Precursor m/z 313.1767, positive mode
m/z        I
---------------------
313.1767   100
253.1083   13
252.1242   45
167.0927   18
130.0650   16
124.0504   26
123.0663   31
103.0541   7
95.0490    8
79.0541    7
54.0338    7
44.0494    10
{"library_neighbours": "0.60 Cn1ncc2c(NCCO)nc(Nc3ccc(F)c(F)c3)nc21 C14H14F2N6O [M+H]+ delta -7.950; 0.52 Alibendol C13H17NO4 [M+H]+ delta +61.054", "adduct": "[M+H]+", "neutral_mass": "312.1699", "candidate_formulas": "C12H25FN2O6 (-0.8 ppm), C16H20N6O (-1.4 ppm), C14H29ClO5 (-3.0 ppm), C13H26F2N2O2S (+3.6 ppm); 14 CHNOPSFCl formulas within 5 ppm", "formula": "C16H20N6O", "precursor_ion": "C16H21N6O+", "smiles": "c1nn(C)c2nc(Nc3cc(C)cc(C)c3)nc(NCCO)c12", "instrument": "Orbitrap ID-X, MSn scans merged into one pseudo-MS2", "collision_energy": "stepped or merged NCE 20/40/60"}
